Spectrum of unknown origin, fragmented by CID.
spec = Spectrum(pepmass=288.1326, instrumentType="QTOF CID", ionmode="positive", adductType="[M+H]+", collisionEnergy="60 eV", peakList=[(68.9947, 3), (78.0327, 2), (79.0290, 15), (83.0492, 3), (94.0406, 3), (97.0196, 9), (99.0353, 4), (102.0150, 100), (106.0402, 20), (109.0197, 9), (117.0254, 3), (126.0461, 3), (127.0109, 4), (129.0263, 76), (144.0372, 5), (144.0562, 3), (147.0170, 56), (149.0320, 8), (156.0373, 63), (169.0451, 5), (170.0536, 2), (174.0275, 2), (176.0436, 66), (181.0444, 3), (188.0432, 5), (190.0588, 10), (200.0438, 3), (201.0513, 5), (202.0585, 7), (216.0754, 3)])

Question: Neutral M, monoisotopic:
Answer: 287.1245
Question: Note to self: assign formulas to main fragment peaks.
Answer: 176.0436 C6H5F3N3+, 156.0373 C6H4F2N3+, 147.0170 C5H2F3N2+, 129.0263 C5H3F2N2+, 79.0290 C4H3N2+
Question: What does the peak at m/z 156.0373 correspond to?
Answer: C6H4F2N3+
Question: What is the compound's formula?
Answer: C13H16F3N3O
Question: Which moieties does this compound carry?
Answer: aniline nitrogen, pyrimidine, trifluoromethyl
Question: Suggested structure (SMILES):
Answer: FC(F)(F)c1ccnc(N(CC2CCOC2)C2CC2)n1
Question: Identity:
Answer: N-cyclopropyl-N-[(oxolan-3-yl)methyl]-4-(trifluoromethyl)pyrimidin-2-amine
